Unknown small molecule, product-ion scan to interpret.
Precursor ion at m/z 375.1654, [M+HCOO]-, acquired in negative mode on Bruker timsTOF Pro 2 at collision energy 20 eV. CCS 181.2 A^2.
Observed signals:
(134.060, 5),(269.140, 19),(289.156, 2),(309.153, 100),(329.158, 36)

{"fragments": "329.158 C15H20F3N4O-, 309.153 C15H19F2N4O-, 269.140 C15H17N4O-", "formula": "C15H21F3N4O", "rdbe": "6", "smiles": "O=C(NCCc1nnc2n1CCC2)C1CCCCC1C(F)(F)F"}
